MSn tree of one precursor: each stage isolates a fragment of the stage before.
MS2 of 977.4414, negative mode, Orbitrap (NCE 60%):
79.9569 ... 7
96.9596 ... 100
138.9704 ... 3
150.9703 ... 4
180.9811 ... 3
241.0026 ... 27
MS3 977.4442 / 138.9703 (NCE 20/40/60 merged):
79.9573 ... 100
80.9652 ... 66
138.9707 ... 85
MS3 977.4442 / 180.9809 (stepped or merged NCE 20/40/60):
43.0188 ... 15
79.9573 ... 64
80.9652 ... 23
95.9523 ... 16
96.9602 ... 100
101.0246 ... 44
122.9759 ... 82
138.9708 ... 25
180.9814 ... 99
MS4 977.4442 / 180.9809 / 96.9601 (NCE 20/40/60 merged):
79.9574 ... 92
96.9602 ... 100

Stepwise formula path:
C46H73O20S-, minus C44H70O15 gives C2H3O5S-
C46H73O20S-, minus C42H68O14 gives C4H5O6S-, minus C4H4O2 gives HO4S-
{"adduct": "[M-H]-", "formula": "C46H74O20S", "class": "Prenol lipids", "np_class": "Terpenoids; Triterpenoids", "name": "Bacopaside I", "smiles": "CC1(C)C(OC2OCC(O)C(OC3OC(COS(=O)(=O)O)C(O)C(O)C3O)C2OC2OC(CO)C(O)C2O)CCC2(C)C1CCC1(C)C2CCC2C3C4(CC21CO4)OCC(C=C(C)C)C3(C)O"}
